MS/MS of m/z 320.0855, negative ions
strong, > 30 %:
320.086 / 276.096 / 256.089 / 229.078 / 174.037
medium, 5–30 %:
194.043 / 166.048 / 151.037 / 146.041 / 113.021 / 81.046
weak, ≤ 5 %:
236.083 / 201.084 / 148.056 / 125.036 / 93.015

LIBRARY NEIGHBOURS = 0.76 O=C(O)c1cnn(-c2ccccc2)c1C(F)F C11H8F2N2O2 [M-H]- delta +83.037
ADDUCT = [M-H]-
NEUTRAL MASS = 321.0925
FORMULA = C15H13F2N3O3
FRAGMENTS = 276.096 C14H12F2N3O-, 256.089 C14H11FN3O-, 194.043 C10H6F2NO-, 166.048 C9H6F2N-, 151.037 C9H5F2-, 146.041 C9H5FN-, 113.021 C6H3F2-, 81.046 C4H5N2-
GROUPS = carboxylic acid; amide; benzene ring; pyrazole; aryl fluoride
NAME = rac-5-{[(1R,2S)-2-(2,3-difluorophenyl)cyclopropyl]carbamoyl}-1-methyl-1H-pyrazole-4-carboxylic acid
SMILES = Cn1ncc(C(=O)O)c1C(=O)NC1CC1c1cccc(F)c1F
INSTRUMENT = Bruker timsTOF Pro 2
COLLISION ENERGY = 20/40/60 eV combined
CCS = 173.8
